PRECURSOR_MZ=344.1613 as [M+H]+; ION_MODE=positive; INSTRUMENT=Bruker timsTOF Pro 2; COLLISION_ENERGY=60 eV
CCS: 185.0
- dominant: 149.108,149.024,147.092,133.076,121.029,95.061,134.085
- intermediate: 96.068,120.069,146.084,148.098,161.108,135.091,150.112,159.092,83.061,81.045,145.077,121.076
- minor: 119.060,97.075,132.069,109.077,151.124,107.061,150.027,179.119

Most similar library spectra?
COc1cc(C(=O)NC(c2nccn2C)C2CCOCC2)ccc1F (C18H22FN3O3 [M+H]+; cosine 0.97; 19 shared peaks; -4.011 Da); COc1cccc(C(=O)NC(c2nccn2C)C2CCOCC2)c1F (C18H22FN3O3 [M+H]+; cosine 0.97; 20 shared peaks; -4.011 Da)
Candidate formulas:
C11H21N9O2S (+0.4 ppm), C18H21N3O4 (+2.4 ppm), C14H25F3NO3P (+4.7 ppm), C19H22FN3S (+6.3 ppm), C23H21NO2 (-9.3 ppm); 50 CHNOPSFCl formulas within 10 ppm
Elemental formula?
C18H21N3O4
Q: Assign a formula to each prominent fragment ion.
149.108 C9H13N2+, 149.024 C8H5O3+, 147.092 C9H11N2+, 134.085 C8H10N2+, 133.076 C8H9N2+, 121.029 C7H5O2+, 96.068 C5H8N2+, 95.061 C5H7N2+
Give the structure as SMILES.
Cn1ccnc1C(NC(=O)c1ccc2c(c1)OCO2)C1CCOCC1
What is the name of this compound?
N-[(1-methyl-1H-imidazol-2-yl)(oxan-4-yl)methyl]-1,3-dioxaindane-5-carboxamide
